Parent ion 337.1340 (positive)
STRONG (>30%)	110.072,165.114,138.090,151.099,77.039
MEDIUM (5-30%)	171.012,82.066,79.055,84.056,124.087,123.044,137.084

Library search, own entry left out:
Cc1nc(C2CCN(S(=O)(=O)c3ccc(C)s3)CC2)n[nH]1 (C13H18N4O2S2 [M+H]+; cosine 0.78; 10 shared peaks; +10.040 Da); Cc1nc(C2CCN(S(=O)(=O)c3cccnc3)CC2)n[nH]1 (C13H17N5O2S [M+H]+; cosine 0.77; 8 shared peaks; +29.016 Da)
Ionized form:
[M+H]+
State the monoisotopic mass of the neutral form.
336.1256
Elemental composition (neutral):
C15H20N4O3S
Annotate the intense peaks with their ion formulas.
171.012 C7H7O3S+, 165.114 C8H13N4+, 151.099 C7H11N4+, 110.072 C5H8N3+, 84.056 C3H6N3+, 82.066 C5H8N+, 79.055 C6H7+, 77.039 C6H5+
Diagnostic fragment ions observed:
77.039 = phenyl
Number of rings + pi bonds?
8
Substructures:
methoxy; sulfonamide; benzene ring; piperidine
What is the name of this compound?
1-(2-methoxybenzenesulfonyl)-4-(5-methyl-1H-1,2,4-triazol-3-yl)piperidine
Give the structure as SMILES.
COc1ccccc1S(=O)(=O)N1CCC(c2n[nH]c(C)n2)CC1
Which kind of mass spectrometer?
Bruker timsTOF Pro 2
CE:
40 eV
